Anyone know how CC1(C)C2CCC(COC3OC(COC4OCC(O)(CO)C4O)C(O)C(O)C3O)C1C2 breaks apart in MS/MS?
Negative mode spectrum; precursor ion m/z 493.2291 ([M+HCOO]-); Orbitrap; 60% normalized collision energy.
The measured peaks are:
mass/charge,abundance
43.0186,5
44.9979,7
55.0186,14
57.0342,8
59.0135,70
71.0135,75
73.0292,53
83.0135,21
85.0292,45
87.0084,5
89.0241,11
95.0136,7
97.0292,4
99.0085,15
101.0241,100
113.0242,34
125.0242,4
159.0294,4
161.0453,11
315.1796,9
